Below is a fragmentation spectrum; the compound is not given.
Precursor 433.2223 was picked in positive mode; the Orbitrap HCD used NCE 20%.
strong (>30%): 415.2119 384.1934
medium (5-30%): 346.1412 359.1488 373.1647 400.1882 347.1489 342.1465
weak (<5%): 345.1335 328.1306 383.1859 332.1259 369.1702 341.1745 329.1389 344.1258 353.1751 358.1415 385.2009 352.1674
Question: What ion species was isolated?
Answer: [M+H]+
Question: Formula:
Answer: C24H32O7
Question: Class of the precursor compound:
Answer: Hydrolyzable tannins
Question: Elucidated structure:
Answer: COc1cc2c(c(OC)c1OC)-c1c(cc(OC)c(OC)c1OC)CC(C)(O)C(C)C2
Question: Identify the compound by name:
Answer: Schisandrin
Question: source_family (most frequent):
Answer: Schisandraceae
